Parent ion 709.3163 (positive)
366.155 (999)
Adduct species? [2M+Na]+
Formula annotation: C17H21N5O3
MS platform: Bruker timsTOF Pro 2
Which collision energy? 40 eV
Collision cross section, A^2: 289.9
